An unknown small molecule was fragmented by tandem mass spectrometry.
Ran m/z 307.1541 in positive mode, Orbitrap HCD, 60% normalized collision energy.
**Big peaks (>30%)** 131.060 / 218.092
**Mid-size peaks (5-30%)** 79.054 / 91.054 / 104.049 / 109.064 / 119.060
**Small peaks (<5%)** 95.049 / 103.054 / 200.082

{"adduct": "[M+H]+", "precursor_ion": "C18H19N4O+", "formula": "C18H18N4O", "rdbe": "12", "smiles": "Cc1ccc(-n2nc(C(=O)N(C)c3ccccc3)nc2C)cc1"}
